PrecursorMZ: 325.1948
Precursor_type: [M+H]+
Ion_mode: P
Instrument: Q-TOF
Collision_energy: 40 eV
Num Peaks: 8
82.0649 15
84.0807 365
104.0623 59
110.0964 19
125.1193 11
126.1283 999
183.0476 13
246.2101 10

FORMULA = C17H28N2O2S
RDBE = 5
SMILES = CC(C)N1CCC(NCc2ccc(CS(C)(=O)=O)cc2)CC1
